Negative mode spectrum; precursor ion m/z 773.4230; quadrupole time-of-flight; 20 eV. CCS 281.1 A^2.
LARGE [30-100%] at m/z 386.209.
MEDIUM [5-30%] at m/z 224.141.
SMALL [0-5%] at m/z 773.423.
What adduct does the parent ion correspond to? [2M-H]-
Provide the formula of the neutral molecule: C21H29N3O4
Q: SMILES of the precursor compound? Cc1ccc(C(CNC(=O)C2CCN(C(=O)N3CCCC3)CC2)C(=O)O)cc1
What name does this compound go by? 2-(4-methylphenyl)-3-{[1-(pyrrolidine-1-carbonyl)piperidin-4-yl]formamido}propanoic acid
